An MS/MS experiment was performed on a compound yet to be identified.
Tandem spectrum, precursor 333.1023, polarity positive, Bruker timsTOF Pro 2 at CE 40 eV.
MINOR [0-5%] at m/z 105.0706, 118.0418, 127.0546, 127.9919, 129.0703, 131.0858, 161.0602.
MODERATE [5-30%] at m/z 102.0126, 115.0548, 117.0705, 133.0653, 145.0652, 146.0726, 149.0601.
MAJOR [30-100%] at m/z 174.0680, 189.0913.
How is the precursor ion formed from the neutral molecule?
[M+H]+
Molecular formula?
C15H16N4O3S
Deduced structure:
O=C(Nc1cnns1)NC(c1ccc2c(c1)OCCO2)C1CC1
